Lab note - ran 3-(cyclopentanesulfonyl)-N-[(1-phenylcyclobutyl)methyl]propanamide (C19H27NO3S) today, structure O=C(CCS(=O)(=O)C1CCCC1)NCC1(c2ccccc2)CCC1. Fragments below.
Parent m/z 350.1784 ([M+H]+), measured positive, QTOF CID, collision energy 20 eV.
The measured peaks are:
91.055 7%, 120.996 15%, 145.102 24%, 162.128 10%, 189.059 11%, 206.085 5%, 216.139 31%, 264.106 18%, 282.117 8%, 350.179 100%
CCS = 186.8
